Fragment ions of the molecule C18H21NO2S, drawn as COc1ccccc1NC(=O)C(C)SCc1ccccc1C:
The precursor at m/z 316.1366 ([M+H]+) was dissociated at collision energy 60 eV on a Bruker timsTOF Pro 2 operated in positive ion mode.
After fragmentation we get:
mz_values = np.array([124.076,109.053,105.070,103.055,79.055,77.040])
intensity_values = np.array([2,9,100,20,21,26])
assignment = ["C7H10NO+","C6H7NO+","C8H9+","C8H7+","C6H7+","C6H5+"]
Collision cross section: 166.7
